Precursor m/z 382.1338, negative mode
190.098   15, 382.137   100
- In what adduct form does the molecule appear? [M+Cl]-
- Possible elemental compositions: C18H22FN3O3 (-0.3 ppm), C15H26ClF4NO (+1.4 ppm), C14H26F4NO2P (+1.9 ppm), C11H22FN9OS (-2.3 ppm), C21H21N3O2 (+2.9 ppm); 25 CHNOPSFCl formulas within 5 ppm
- Composition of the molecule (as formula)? C18H22FN3O3
- List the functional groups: amide, alcohol, benzene ring, imidazole, aryl fluoride
- Identify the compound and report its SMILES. O=C(CCOc1ccccc1F)NC1CC(Cn2ccnc2)CC1O
- Instrument: Orbitrap ID-X
- Collision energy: NCE 15%
